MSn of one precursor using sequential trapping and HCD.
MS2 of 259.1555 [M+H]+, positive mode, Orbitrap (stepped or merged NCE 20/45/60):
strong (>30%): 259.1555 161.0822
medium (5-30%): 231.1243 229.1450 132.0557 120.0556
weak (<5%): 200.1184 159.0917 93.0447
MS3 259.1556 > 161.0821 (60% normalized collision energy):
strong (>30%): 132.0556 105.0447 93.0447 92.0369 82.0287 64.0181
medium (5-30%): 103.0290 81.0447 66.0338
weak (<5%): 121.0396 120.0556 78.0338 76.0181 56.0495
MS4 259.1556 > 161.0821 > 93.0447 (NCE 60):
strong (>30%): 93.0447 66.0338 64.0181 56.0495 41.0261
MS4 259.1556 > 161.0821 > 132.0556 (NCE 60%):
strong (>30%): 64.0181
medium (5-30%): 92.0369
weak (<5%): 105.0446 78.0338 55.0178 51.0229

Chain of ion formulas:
C14H19N4O+ -(C6H10O)-> C8H9N4+ -(CH3N)-> C7H6N3+
{"formula": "C14H18N4O", "smiles": "c1c[nH]c2nc(C)nc(N3CCC4(CCO4)CC3)c12"}
